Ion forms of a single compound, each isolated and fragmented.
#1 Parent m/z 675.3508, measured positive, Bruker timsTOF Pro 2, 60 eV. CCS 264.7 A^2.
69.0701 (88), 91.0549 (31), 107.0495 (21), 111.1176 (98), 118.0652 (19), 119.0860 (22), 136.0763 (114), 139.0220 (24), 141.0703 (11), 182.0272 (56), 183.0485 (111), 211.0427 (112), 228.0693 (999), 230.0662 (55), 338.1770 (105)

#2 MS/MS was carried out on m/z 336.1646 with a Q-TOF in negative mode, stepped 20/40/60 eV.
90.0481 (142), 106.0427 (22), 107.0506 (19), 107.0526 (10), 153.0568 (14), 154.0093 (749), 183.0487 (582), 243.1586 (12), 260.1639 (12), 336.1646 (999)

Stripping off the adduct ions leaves 337.1718 from 675.3508 as [2M+H]+, 337.1719 from 336.1646 as [M-H]-.
Formula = C18H27NO3S
Fragments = from the [2M+H]+ precursor, 338.1770 C18H28NO3S+, 228.0693 C10H14NO3S+, 211.0427 C10H11O3S+, 183.0485 C9H11O2S+, 136.0763 C8H10NO+
Smiles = CCS(=O)(=O)c1ccc(CC(=O)NC2C(C)CCCC2C)cc1
